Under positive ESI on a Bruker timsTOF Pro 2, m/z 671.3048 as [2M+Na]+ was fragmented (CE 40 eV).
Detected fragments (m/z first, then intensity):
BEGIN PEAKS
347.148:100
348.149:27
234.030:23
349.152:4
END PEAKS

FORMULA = C18H20N4O2
SMILES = CC1CCCCCN1C(=O)c1c[nH]n2c1nc(=O)c1ccccc12
